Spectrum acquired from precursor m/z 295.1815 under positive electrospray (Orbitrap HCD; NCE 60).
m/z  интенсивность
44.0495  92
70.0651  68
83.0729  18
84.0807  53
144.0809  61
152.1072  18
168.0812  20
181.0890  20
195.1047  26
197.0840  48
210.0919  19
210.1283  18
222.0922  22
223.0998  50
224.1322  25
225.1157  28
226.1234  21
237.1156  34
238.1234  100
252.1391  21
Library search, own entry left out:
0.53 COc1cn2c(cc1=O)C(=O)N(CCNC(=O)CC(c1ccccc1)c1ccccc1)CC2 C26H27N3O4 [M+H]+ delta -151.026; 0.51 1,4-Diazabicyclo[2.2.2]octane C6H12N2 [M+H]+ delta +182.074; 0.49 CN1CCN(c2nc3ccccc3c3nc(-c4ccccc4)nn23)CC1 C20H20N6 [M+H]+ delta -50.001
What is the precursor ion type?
[M+H]+
Predicted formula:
C19H22N2O
Major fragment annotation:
238.1234 C16H16NO+; 237.1156 C16H15NO+; 223.0998 C15H13NO+; 197.0840 C13H11NO+; 144.0809 C10H10N+; 84.0807 C5H10N+; 70.0651 C4H8N+; 44.0495 C2H6N+
Which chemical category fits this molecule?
Alkaloids and derivatives / Eburnan-type alkaloids
Biosynthetic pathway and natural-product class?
Alkaloids; Tryptophan alkaloids
Which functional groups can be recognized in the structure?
tertiary amine, benzene ring, indole, piperidine
Structural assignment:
CCC12CCCN3CCc4c(n(c5ccccc45)C(=O)C1)C32
What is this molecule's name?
eburnamonine
